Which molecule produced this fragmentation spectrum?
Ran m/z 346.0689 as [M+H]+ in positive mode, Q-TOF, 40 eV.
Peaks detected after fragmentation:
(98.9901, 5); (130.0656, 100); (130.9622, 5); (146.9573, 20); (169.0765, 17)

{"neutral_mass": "345.0606", "precursor_ion": "C16H16N3O2S2+", "formula": "C16H15N3O2S2", "rdbe": "11", "groups": "aniline nitrogen; sulfonamide; benzene ring; thiophene; imidazole", "smiles": "O=S(=O)(c1cccs1)N1CC(n2ccnc2)Cc2ccccc21"}
